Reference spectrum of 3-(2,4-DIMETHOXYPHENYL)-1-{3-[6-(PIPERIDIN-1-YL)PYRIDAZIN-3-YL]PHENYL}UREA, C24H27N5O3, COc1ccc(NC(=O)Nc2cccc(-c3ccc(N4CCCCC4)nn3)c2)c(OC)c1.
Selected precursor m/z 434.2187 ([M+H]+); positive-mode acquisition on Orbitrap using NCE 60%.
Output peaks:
84.0806 11 C5H10N+
122.0598 3 C7H8NO+
139.0626 8 C7H9NO2+
154.0860 6 C8H12NO2+
198.0660 29 C11H8N3O+
225.0772 3 C12H9N4O+
255.1603 5 C15H19N4+
281.1395 100 C16H17N4O+
